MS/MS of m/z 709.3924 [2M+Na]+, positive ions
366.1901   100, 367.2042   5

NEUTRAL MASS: 343.2008
FORMULA: C18H25N5O2
FRAGMENTS: 366.1901 C18H25N5NaO2+
INSTRUMENT: Bruker timsTOF Pro 2
COLLISION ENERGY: stepped 20/40/60 eV
CCS: 269.2
